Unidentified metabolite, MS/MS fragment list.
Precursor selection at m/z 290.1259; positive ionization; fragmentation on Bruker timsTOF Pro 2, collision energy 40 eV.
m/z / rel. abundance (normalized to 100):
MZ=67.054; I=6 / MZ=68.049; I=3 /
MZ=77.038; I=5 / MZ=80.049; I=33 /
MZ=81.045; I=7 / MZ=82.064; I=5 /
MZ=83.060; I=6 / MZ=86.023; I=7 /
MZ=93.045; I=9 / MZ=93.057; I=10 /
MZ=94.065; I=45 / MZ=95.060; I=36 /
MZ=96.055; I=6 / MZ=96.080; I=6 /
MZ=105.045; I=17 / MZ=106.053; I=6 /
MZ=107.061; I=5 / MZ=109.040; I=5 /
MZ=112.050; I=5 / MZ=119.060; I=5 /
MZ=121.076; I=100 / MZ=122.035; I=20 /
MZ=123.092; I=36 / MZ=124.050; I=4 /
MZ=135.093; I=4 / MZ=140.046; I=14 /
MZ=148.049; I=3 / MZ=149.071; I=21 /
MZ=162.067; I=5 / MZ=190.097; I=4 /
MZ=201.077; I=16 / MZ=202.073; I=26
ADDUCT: [M+H]+
FORMULA: C13H15N5O3
GROUPS: carboxylic acid, amide, pyrazole
SMILES: Cn1ncc(C2CC2)c1C(=O)Nc1cnn(CC(=O)O)c1
